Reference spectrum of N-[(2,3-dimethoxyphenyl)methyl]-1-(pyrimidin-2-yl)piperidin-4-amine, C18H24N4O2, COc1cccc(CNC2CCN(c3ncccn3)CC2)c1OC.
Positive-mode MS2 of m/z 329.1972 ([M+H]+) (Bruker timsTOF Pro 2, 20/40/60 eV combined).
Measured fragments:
M/Z;INTENSITY;Annotation
77.039;2;C6H5+
91.055;19;C7H7+
108.056;5;C5H6N3+
121.065;2;C8H9O+
122.071;2;C6H8N3+
123.081;2;C8H11O+
134.072;3;C7H8N3+
135.045;30;C8H7O2+
136.052;100;
151.076;70;C9H11O2+
162.103;8;C9H12N3+
329.198;13;C18H25N4O2+
